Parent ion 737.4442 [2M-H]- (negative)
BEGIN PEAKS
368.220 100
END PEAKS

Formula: C18H31N3O5
Fragments: 368.220 C18H30N3O5-
Instrument: Bruker timsTOF Pro 2
Collision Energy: 20 eV
Ccs: 265.6
